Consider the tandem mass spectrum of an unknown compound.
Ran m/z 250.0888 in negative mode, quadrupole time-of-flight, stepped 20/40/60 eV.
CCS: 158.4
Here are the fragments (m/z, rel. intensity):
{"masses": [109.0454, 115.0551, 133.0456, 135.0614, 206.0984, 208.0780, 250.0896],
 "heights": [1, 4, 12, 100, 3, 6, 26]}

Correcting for [M-H]-, the parent compound comes out at 250.0888 + 1.0073 = 251.0961 Da.
Neutral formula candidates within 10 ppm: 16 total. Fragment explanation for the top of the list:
C13H14FNO3 +1.2 ppm, 100%
C11H16F3NS +2.1 ppm, 80%
C7H15FN5O2P +5.3 ppm, 97%
C6H11F2N7O2 +7.4 ppm, 97%
C11H11F2N5 -8.7 ppm, 92%
With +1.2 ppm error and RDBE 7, C13H14FNO3 fits the fragments better than the alternatives.
The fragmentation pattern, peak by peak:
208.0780 C11H11FNO2-, loss of ketene (C2H2O)
206.0984 C12H13FNO-, loss of carbon dioxide (CO2)
135.0614 C9H8F-, loss of C4H5NO3
133.0456 C9H6F-, loss of C4H7NO3
115.0551 C9H7-, loss of C4H6FNO3
These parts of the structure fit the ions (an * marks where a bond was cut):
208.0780 *N1CC(C(=O)O)C(c2cccc(F)c2)C1
206.0984 *C1CN(C(C)=O)CC1c1cccc(F)c1
Result: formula C13H14FNO3, SMILES c1(C2CN(C(C)=O)CC2C(=O)O)cccc(F)c1
